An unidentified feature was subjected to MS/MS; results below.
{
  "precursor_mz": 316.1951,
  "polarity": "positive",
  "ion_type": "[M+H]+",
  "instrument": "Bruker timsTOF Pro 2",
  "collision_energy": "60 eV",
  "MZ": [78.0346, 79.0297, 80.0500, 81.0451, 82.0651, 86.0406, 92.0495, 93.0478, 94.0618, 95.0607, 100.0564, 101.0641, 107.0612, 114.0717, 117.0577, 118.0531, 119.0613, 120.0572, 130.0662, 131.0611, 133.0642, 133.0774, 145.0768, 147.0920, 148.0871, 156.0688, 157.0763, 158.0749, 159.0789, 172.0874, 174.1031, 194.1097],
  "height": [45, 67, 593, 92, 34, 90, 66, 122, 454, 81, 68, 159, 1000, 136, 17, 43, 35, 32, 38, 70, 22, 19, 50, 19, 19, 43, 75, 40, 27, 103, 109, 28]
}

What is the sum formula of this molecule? C17H22FN5. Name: {[(2S,4S)-4-fluoro-1-[(pyrimidin-2-yl)methyl]pyrrolidin-2-yl]methyl}(methyl)[(pyridin-3-yl)methyl]amine. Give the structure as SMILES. CN(Cc1cccnc1)CC1CC(F)CN1Cc1ncccn1.
